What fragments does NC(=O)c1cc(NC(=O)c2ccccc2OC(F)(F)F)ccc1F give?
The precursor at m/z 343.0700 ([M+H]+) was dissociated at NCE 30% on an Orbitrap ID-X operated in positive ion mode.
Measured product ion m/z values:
121.0283:100 123.0238:2 189.0158:26 203.0421:2 212.0504:3 214.0665:4 240.0453:14 257.0717:5 303.0576:7 323.0636:35 326.0430:99 343.0694:3
